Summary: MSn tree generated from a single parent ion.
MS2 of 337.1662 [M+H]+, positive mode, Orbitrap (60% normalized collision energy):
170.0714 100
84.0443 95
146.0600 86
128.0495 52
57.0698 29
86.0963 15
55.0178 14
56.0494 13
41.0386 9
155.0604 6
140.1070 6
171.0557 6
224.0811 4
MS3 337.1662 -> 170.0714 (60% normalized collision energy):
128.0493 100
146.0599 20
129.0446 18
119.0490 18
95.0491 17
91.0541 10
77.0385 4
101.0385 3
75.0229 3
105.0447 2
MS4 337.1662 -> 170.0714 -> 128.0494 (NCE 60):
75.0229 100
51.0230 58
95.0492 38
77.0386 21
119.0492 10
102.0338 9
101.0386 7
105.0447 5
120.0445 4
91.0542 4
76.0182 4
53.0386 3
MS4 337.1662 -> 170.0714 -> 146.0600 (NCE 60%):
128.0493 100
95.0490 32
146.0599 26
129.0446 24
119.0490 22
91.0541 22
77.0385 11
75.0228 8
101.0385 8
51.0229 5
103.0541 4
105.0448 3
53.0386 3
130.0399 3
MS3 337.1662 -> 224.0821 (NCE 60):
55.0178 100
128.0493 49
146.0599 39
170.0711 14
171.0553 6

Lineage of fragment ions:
C19H21N4O2+ -(C9H13NO2)-> C10H8N3+ -(CH2N2)-> C9H6N+
C19H21N4O2+ -(C6H11NO)-> C13H10N3O+
Composition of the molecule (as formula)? C19H20N4O2. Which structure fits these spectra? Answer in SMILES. c1(C2CC(=O)N(CC(C)C)C2)nc(-c2nccc3ccccc23)no1.
